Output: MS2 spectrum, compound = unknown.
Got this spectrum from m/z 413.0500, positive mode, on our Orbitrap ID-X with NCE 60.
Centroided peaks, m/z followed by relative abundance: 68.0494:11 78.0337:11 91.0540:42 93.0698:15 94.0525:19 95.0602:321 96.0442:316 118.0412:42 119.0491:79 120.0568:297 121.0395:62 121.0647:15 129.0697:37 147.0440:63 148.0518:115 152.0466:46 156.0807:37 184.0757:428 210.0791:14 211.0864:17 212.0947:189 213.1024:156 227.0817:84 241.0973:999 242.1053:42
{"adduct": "[M+H]+", "formula": "C20H17BrN2O3", "name": "3-[(2-bromophenoxy)methyl]-4-methoxy-N-(3-pyridinyl)benzamide", "smiles": "c1(C(=O)Nc2cccnc2)ccc(OC)c(COc2ccccc2Br)c1"}
